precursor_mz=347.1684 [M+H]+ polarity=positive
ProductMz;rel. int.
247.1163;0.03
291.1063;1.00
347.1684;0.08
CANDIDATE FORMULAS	C17H27FO4S (-0.8 ppm), C15H21F3N4O2 (-1.6 ppm), C20H26O3S (+2.5 ppm), C10H24F2N6O3S (+3.6 ppm), C15H27ClN4OS (+4.9 ppm); 28 CHNOPSFCl formulas within 5 ppm
FORMULA	C15H21F3N4O2
PRECURSOR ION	C15H22F3N4O2+
SMILES	CC(C)(C)OC(=O)NC1CCN(c2cc(C(F)(F)F)ncn2)CC1
INSTRUMENT	Orbitrap ID-X
COLLISION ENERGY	NCE 20%
